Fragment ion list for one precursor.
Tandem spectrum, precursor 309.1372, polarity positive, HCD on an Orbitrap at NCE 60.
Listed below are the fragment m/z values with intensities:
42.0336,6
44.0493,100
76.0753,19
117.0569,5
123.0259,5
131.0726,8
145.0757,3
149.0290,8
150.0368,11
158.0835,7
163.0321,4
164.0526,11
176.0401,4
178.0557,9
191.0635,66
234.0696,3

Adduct [M+H]+ -> M = 309.1372 - 1.0073 = 308.1299 Da
Note: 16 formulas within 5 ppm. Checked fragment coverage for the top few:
C16H21ClN2O2 +2.5 ppm, 55%
C14H20N4O2S -2.5 ppm, 100%
C8H19F3N4O5 -2.7 ppm, 73%
Preferred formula C14H20N4O2S -- -2.5 ppm, RDBE 7, strongest fragment support.
Fragments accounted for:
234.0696 C11H12N3OS+, loss of C3H9NO
191.0635 C10H11N2S+, loss of C4H10N2O2
178.0557 C9H10N2S+, loss of C5H11N2O2
176.0401 C9H8N2S+, loss of C5H13N2O2
163.0321 C8H7N2S+, loss of C6H14N2O2
76.0753 C3H10NO+, loss of C11H11N3OS
44.0493 C2H6N+, loss of C12H15N3O2S
42.0336 C2H4N+, loss of C12H17N3O2S
Fragment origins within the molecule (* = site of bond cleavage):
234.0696 *C(=O)NCCc1ccc(-c2cnn(C)c2)s1
191.0635 *CCc1ccc(-c2cnn(C)c2)s1
178.0557 *Cc1ccc(-c2cnn(C)c2)s1
176.0401 *Cc1ccc(-c2cnn(C)c2)s1
Note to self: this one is COCCNC(=O)NCCc1ccc(-c2cnn(C)c2)s1, C14H20N4O2S.
